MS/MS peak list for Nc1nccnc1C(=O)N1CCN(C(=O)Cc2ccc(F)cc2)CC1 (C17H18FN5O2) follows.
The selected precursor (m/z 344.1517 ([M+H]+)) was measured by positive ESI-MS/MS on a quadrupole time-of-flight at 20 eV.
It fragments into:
- short (≤ 5 %): 87.0919 [C4H11N2+], 109.0453 [C7H6F+], 258.0680
- medium (5–30 %): 122.0356, 165.0779
- tall (> 30 %): 208.1202, 344.1519 [C17H19FN5O2+]
Ion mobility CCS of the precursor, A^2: 169.1
